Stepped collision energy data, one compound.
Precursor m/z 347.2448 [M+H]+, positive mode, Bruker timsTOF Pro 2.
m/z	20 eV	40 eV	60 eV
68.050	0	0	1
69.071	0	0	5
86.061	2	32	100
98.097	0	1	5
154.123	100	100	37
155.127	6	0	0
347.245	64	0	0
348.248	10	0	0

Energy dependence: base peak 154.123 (C9H16NO+) at low CE -> 86.061 (C4H8NO+) at high CE.
- Annotate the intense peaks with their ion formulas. 154.123 C9H16NO+; 86.061 C4H8NO+
- Deduce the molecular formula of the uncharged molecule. C19H30N4O2
- Molecular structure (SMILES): O=C(C1COCCN1C1CCCC1)N1CCC(Cn2cccn2)CC1
- Which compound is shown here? 4-cyclopentyl-3-{4-[(1H-pyrazol-1-yl)methyl]piperidine-1-carbonyl}morpholine
